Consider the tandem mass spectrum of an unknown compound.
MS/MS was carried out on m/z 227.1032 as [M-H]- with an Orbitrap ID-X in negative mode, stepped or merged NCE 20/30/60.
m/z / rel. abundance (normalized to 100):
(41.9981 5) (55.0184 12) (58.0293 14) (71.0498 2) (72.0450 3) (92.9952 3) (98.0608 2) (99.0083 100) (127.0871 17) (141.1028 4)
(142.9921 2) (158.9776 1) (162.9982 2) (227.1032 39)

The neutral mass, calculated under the [M-H]- assumption, is 227.1032 + 1.0073 = 228.1105 Da.
Exam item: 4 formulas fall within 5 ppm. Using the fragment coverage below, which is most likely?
C8H18F2N2OS -1.4 ppm, 95%
C5H17ClN6O2 +1.4 ppm, 11%
C10H16N2O4 -2.3 ppm, 95%
C11H17FN2S +3.6 ppm, 0%
Rather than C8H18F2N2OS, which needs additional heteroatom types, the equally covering C10H16N2O4 is selected (-2.3 ppm, RDBE 4).
Subformula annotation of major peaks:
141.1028 C7H13N2O-, loss of C3H2O3
127.0871 C6H11N2O-, loss of C4H4O3
99.0083 C4H3O3-, loss of C6H12N2O
72.0450 C3H6NO-, loss of C7H9NO3
58.0293 C2H4NO-, loss of C8H11NO3
55.0184 C3H3O-, loss of C7H12N2O3
41.9981 CNO-, loss of C9H15NO3; cyanate
Product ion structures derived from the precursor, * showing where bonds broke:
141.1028 *CCC(=O)N1CCN(*)CC1
127.0871 *N1CCN(C(C)=O)CC1
99.0083 *C(=O)CCC(=O)O
58.0293 *N(*)C(C)=O
It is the C10H16N2O4 compound drawn as CC(=O)N1CCN(C(=O)CCC(=O)O)CC1.
